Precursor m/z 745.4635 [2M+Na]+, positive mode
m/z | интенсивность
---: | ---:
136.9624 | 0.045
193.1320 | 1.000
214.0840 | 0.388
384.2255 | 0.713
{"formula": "C20H31N3O3", "fragments": "384.2255 C20H31N3NaO3+, 214.0840 C11H13NNaO2+, 193.1320 C9H18N2NaO+", "smiles": "c1cc(OC)c(CCNC(=O)N2CCCC2CN2CCOCC2)cc1C", "name": "N-[2-(2-methoxy-5-methylphenyl)ethyl]-2-[(morpholin-4-yl)methyl]pyrrolidine-1-carboxamide", "instrument": "Bruker timsTOF Pro 2", "collision_energy": "60 eV", "ccs": "273.6"}
